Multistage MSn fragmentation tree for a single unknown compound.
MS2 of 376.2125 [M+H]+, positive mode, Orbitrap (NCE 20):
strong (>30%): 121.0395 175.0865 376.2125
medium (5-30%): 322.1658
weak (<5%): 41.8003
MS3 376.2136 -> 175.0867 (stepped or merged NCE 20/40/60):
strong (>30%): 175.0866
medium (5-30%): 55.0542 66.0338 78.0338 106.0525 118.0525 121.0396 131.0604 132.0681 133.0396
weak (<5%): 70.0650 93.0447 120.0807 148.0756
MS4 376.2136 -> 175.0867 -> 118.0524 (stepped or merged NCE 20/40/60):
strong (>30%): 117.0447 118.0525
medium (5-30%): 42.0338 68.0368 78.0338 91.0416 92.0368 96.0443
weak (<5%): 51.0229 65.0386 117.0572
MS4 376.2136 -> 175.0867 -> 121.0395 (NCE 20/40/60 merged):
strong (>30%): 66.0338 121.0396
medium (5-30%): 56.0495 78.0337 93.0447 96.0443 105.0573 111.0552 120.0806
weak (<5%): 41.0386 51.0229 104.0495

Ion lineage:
C22H26N5O+ -(C12H15N3)-> C10H11N2O+ -(C3H5O)-> C7H6N2+
C22H26N5O+ -(C12H15N3)-> C10H11N2O+ -(C4H6)-> C6H5N2O+
{"formula": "C22H25N5O", "smiles": "O=C(c1ccc(NCC2CC2)nc1)N1CCC(c2c[nH]c3ncccc23)CC1"}
